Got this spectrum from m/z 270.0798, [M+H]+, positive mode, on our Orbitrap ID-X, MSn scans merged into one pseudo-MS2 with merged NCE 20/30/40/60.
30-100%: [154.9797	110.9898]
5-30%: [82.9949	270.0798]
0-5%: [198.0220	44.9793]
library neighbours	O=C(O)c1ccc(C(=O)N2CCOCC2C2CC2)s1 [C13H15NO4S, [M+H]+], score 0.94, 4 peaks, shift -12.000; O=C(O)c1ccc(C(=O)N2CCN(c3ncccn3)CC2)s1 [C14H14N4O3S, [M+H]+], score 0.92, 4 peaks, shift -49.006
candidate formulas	C10H9F2N5O2 (+0.3 ppm), C12H15NO4S (+1.3 ppm), C11H13FN3O2P (-1.6 ppm), C13H8FN5O (+4.6 ppm); 12 CHNOPSFCl formulas within 5 ppm
formula	C12H15NO4S
fragments	198.0220 C8H8NO3S+; 154.9797 C6H3O3S+; 110.9898 C5H3OS+; 82.9949 C4H3S+
smiles	CCC1COCCN1C(=O)c1ccc(C(=O)O)s1
